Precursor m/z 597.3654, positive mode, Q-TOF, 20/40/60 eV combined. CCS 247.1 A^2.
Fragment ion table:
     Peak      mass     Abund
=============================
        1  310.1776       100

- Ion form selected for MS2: [2M+Na]+
- What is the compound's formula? C18H25NO2
